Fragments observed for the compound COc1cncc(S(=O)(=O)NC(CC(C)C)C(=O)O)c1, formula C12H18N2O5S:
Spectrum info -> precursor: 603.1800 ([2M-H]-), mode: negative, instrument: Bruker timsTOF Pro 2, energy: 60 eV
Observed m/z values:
172.0076 <999> 187.0179 <716> 301.0867 <421> 108.0450 <229> 124.0420 <30> 189.0132 <24>
